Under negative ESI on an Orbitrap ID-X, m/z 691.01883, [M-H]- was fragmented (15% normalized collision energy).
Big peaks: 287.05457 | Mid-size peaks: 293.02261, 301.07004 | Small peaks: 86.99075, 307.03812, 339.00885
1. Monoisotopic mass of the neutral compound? 692.0263
2. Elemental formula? C28H24N2O11S4
3. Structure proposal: c1(C=O)ccc(O)c(Oc2cc(C(=O)OC3C=COC=C4C3N3C(=O)C5(OC)SSSSC3(C(=O)N5C)C4O)ccc2OC)c1
